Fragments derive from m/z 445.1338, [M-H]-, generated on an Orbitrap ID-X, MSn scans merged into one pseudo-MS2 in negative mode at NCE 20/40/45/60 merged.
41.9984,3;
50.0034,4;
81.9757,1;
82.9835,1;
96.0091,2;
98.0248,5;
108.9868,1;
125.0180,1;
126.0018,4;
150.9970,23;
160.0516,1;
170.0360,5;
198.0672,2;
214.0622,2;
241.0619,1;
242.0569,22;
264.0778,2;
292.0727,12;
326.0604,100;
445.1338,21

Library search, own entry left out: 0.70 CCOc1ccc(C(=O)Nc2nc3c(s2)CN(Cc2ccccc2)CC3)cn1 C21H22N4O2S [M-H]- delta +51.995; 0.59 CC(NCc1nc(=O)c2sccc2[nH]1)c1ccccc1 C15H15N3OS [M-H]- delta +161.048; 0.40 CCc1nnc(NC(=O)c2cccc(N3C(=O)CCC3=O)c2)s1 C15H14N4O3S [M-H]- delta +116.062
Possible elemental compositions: C24H22N4O3S (-0.4 ppm), C14H27ClN4O10 (-1.1 ppm), C17H16F6N8 (+1.9 ppm), C24H20ClFN6 (-2.5 ppm); 132 CHNOPSFCl formulas within 5 ppm
What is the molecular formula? C24H22N4O3S
What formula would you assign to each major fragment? 326.0604 C16H12N3O3S-, 150.9970 C6H3N2OS-, 98.0248 C4H4NO2-
Any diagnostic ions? 41.9984 = cyanate
Which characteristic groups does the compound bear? amide, imide, tertiary amine, benzene ring, thiazole
Output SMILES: c1ccccc1CN1CCc2nc(NC(=O)c3cccc(N4C(=O)CCC4=O)c3)sc2C1
